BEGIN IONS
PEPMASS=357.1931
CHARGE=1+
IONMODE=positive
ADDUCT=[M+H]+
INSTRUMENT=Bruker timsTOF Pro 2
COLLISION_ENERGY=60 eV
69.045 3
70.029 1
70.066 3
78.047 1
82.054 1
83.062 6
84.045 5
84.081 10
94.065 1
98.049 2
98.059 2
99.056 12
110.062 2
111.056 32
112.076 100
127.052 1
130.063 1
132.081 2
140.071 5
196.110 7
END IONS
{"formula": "C19H24N4O3", "smiles": "C1(C)CN(CC(=O)N2CCc3ccccc3C2)CC(c2nnc(C)o2)O1"}
